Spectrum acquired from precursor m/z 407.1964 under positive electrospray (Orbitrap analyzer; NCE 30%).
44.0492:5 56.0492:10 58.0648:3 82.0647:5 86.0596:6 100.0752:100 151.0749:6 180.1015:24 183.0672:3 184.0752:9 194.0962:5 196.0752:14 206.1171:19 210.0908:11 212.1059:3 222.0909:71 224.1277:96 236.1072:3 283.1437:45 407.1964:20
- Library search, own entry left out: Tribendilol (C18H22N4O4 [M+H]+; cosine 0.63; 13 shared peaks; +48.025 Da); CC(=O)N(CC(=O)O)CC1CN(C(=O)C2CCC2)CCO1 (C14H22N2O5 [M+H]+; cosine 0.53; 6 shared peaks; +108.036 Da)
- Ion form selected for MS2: [M+H]+
- Monoisotopic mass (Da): 406.1893
- Neutral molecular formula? C24H26N2O4
- Chemical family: Organoheterocyclic compounds > Indoles and derivatives > Carbazoles
- Which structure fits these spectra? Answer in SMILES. COc1ccccc1OCCNCC(O)COc1cccc2[nH]c3ccccc3c12
- What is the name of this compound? carvedilol
